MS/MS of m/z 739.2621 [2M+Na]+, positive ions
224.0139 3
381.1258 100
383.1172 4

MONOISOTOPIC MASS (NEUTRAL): 358.1363. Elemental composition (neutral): C16H23FN2O4S. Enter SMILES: COC(C1CC1)C(C)NC(=O)C(C)NS(=O)(=O)c1ccccc1F. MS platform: Bruker timsTOF Pro 2. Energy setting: 60 eV. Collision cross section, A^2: 264.7.
